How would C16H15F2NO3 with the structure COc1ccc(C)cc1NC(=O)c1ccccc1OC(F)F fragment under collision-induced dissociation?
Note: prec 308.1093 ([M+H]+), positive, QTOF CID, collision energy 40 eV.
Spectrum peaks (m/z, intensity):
+++, over 30%	95.030, 123.026, 171.026
++, 5 to 30%	121.029, 225.079, 240.103
+, up to 5%	91.055, 197.084
CCS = 162.9
